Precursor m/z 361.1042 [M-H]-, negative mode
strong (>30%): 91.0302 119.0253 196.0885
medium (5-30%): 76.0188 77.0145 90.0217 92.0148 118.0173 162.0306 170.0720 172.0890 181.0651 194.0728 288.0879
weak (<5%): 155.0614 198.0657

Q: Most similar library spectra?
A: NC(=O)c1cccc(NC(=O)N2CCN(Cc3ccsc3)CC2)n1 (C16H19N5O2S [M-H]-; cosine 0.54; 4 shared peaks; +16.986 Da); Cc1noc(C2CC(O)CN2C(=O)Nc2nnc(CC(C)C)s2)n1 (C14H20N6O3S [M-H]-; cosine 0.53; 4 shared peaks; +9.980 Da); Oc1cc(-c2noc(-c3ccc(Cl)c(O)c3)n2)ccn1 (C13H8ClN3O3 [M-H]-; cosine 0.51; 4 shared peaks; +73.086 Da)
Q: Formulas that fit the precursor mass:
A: C13H22F3O6P (+2.4 ppm), C18H14N6O3 (-3.5 ppm), C15H21ClF2N4S (-7.9 ppm), C10H18ClF3N6O3 (+9.3 ppm); 115 CHNOPSFCl formulas within 10 ppm
Q: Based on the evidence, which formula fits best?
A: C18H14N6O3
Q: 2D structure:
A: Cn1ccnc1-c1cccc(NC(=O)c2cnc3[nH]c(=O)[nH]c(=O)c3c2)c1
Q: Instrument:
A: Bruker timsTOF Pro 2
Q: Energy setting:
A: 60 eV
Q: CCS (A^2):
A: 192.9
